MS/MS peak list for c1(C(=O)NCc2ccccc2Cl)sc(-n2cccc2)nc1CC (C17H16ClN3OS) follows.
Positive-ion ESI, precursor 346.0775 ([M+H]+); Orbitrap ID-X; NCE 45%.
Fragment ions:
mzs = { 85.010, 87.026, 93.044, 110.006, 125.015, 164.040, 177.048, 179.064, 205.043, 346.078 };
intensities = { 6, 6, 10, 6, 100, 8, 10, 44, 19, 9 };
label = ["", "", "", "C5H4NS+", "C7H6Cl+", "C8H8N2S+", "C9H9N2S+", "C9H11N2S+", "C10H9N2OS+", "C17H17ClN3OS+"]
